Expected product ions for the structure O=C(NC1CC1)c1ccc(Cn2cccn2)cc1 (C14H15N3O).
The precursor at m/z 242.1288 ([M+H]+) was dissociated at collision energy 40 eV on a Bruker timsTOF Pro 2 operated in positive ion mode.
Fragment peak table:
above 30% of base peak: 90.0469 [C7H6+] / 118.0418 / 127.0547 / 128.0625 / 129.0700 / 130.0670 [C9H8N+] / 131.0732 [C9H9N+]
5-30%: 89.0388 [C7H5+] / 105.0700 / 117.0576 [C8H7N+] / 146.0966 [C10H12N+] / 157.0749 [C10H9N2+]
CCS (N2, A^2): 163.7
